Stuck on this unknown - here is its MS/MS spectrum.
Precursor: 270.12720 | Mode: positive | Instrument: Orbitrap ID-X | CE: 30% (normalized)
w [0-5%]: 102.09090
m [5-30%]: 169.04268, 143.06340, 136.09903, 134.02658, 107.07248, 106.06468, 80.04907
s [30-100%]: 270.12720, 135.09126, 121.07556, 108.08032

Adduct [M+H]+ -> M = 270.12720 - 1.0073 = 269.1199 Da
10 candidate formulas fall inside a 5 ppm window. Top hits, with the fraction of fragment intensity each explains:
C12H19N3O2S +0.5 ppm, 100%
C10H13F2N7 -0.5 ppm, 92%
C12H16F5N -1.4 ppm, 45%
C20H15N -2.0 ppm, 54%
C7H14F3N7O -4.7 ppm, 72%
C12H19N3O2S explains m/z 169.04268 as C7H9N2OS+, a fragment for which C10H13F2N7 has no subformula.
Assigned: C12H19N3O2S; ppm error +0.5; rings + double bonds 5.
Fragment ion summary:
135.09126 C8H11N2+, loss of C4H9NO2S
121.07556 C7H9N2+, loss of C5H11NO2S
108.08032 C7H10N+, loss of C5H10N2O2S
107.07248 C7H9N+, loss of C5H11N2O2S
106.06468 C7H8N+, loss of C5H12N2O2S
Assign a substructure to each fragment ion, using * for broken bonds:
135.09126 *N(C)C(C)c1cccnc1
108.08032 *C(C)c1cccnc1
107.07248 *C(C)c1cccnc1
106.06468 *C(C)c1cccnc1
The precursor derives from N-methyl-N-[1-(pyridin-3-yl)ethyl]pyrrolidine-1-sulfonamide (C12H19N3O2S), SMILES O=S(=O)(N1CCCC1)N(C)C(C)c1cccnc1.
